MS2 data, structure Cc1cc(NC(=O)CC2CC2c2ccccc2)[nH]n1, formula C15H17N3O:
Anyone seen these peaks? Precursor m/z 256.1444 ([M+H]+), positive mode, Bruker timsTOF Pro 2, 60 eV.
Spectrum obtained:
STRONG, >30% | 91.055 [C7H7+]; 115.055 [C9H7+]
MEDIUM, 5-30% | 81.045 [C4H5N2+]; 96.056 [C4H6N3+]; 98.072 [C4H8N3+]; 116.062 [C9H8+]; 124.051 [C5H6N3O+]; 128.062 [C10H8+]; 141.070 [C11H9+]; 144.057 [C8H6N3+]
WEAK, <5% | 65.039 [C5H5+]; 69.009; 69.045 [C3H5N2+]; 103.054 [C8H7+]; 129.070 [C10H9+]; 131.085 [C10H11+]
CCS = 161.6
